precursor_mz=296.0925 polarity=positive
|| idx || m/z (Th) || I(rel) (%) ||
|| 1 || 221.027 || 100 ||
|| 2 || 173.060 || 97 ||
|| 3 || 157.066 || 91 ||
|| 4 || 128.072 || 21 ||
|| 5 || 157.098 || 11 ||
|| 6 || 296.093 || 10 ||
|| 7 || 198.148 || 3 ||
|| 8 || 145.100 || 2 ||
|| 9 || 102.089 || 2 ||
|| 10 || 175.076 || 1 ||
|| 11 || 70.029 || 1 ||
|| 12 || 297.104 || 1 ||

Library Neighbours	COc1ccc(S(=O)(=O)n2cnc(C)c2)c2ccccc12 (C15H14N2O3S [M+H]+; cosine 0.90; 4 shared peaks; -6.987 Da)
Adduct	[M+H]+
Candidate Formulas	C6H16ClF2N5O4 (-2.3 ppm), C11H15F2NO6 (-5.2 ppm), C15H10FN5O (-5.8 ppm), C18H14FNS (+7.2 ppm), C14H17NO4S (-8.8 ppm); 41 CHNOPSFCl formulas within 10 ppm
Formula	C14H17NO4S
Fragments	221.027 C11H9O3S+, 157.066 C11H9O+
Rdbe	7
Smiles	COc1ccc(S(=O)(=O)NC(C)CO)c2ccccc12
Instrument	Bruker timsTOF Pro 2
Collision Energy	20 eV
Ccs	170.2
